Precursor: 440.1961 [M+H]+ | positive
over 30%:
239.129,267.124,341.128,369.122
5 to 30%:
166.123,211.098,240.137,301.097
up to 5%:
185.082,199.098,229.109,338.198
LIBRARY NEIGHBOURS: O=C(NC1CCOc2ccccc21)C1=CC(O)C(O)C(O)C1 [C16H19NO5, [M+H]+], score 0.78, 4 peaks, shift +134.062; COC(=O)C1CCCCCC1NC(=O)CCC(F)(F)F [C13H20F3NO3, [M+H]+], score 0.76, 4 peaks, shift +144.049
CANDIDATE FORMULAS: C22H26ClN7O (+0.2 ppm), C12H23F6N9O2 (+2.1 ppm), C21H39Cl2NS2 (-2.9 ppm); 73 CHNOPSFCl formulas within 5 ppm
FORMULA: C22H26ClN7O
GROUPS: amide, pyridine, piperidine, pyrrolidine, imidazole, pyrazole, aryl chloride
SMILES: O=C(C1CCCN(c2ccc3[nH]c(C4(n5cc(Cl)cn5)CC4)nc3n2)C1)N1CCCC1
INSTRUMENT: Orbitrap ID-X
COLLISION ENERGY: 45% (normalized)
